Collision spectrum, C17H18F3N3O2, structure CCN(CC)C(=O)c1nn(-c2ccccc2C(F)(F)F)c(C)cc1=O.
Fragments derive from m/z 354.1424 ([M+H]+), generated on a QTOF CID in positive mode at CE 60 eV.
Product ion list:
205.058,1.00
253.059,0.79 <C12H8F3N2O+>
155.061,0.58
184.038,0.44
145.027,0.38 <C7H4F3+>
204.050,0.34 <C11H6F2N2+>
178.047,0.34
134.041,0.33
156.068,0.29 <C10H8N2+>
158.040,0.27
186.054,0.22
164.031,0.21
CCS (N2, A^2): 170.3
